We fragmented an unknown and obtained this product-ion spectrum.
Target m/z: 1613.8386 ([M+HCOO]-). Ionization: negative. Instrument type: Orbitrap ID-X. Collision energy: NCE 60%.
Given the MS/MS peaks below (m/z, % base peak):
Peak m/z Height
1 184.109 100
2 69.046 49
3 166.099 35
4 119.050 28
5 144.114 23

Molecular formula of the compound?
C80H113ClN18O13
Proposed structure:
CCNC(=NCCCCC(NC(=O)C(Cc1ccc(O)cc1)NC(=O)C(CO)NC(=O)C(Cc1cccnc1)NC(=O)C(Cc1ccc(Cl)cc1)NC(=O)C(Cc1ccc2ccccc2c1)NC(C)=O)C(=O)NC(CC(C)C)C(=O)NC(CCCCN=C(NCC)NCC)C(=O)N1CCCC1C(=O)NC(C)C(N)=O)NCC
Substance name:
Ganirelix
